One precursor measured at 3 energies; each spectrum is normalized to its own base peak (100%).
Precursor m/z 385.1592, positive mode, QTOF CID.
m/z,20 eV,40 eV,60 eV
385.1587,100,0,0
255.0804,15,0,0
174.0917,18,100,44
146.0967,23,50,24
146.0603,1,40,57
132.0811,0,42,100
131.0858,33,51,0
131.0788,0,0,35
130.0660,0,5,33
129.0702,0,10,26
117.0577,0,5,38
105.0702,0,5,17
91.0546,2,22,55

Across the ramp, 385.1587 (C21H25N2O3S+) is the base peak at the low end and 132.0811 (C9H10N+) at the high end.
Fragmented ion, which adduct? [M+H]+
Anyone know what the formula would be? C21H24N2O3S
Proposed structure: CC(=O)N1CCCc2ccc(S(=O)(=O)N3Cc4ccccc4CC3C)cc21
